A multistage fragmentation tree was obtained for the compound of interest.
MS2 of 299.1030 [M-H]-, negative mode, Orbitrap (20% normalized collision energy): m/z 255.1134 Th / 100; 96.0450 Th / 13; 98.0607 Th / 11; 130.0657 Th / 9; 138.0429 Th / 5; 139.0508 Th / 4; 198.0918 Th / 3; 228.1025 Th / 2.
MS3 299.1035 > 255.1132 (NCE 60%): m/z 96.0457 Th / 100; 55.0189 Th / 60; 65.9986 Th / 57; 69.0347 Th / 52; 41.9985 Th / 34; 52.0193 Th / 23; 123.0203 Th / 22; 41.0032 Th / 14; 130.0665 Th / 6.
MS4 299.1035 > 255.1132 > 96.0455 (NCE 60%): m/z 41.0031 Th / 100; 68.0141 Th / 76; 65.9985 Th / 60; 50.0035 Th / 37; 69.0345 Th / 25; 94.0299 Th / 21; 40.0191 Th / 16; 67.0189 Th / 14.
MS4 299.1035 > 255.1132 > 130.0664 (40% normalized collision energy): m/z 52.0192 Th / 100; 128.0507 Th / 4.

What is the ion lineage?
C16H15N2O4- -(CO2)-> C15H15N2O2- -(C10H9NO)-> C5H6NO-
C16H15N2O4- -(CO2)-> C15H15N2O2- -(C6H7NO2)-> C9H8N-
{"formula": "C16H16N2O4", "smiles": "Cc1noc(C)c1C(=O)NC1(C(=O)O)CCc2ccccc21"}
